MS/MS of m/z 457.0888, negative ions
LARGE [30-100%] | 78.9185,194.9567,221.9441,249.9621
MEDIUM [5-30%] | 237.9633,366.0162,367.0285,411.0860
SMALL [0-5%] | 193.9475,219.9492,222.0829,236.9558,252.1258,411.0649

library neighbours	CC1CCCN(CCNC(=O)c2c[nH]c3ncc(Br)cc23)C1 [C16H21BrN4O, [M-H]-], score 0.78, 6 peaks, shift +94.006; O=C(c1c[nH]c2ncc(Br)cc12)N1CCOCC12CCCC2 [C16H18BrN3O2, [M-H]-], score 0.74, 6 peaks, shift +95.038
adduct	[M+HCOO]-
formula	C20H21BrN4O
fragments	249.9621 C9H5BrN3O-, 221.9441 C8H3BrN2O-, 194.9567 C7H4BrN2-
diagnostic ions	78.9185 = bromide
smiles	CN(C)C1(CNC(=O)c2c[nH]c3ncc(Br)cc23)Cc2ccccc2C1
instrument	Bruker timsTOF Pro 2
collision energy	60 eV
ccs	205.5
